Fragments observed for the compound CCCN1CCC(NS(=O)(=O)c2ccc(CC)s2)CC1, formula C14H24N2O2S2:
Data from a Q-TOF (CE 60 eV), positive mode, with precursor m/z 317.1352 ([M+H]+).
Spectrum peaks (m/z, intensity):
67.0545 8 C5H7+
68.0497 14 C4H6N+
69.0706 7 C5H9+
70.0651 36 C4H8N+
71.0606 5
72.0809 22 C4H10N+
77.0393 4 C6H5+
78.0460 3 C6H6+
82.0650 17 C5H8N+
84.0808 100 C5H10N+
96.0810 54 C6H10N+
98.0966 41 C6H12N+
99.0268 28 C5H7S+
113.1076 16 C6H13N2+
124.1123 12 C8H14N+
126.1279 69 C8H16N+
Ion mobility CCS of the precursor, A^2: 172.7
